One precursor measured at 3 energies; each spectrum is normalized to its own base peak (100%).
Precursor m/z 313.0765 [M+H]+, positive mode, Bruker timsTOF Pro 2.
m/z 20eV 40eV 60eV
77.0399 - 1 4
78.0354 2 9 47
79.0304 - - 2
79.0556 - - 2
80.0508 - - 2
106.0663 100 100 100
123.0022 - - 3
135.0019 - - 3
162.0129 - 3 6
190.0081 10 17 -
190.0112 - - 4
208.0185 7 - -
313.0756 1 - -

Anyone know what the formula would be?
C15H12N4O2S
What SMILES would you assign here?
CC(OC(=O)c1csc(-c2cnccn2)n1)c1ccccn1
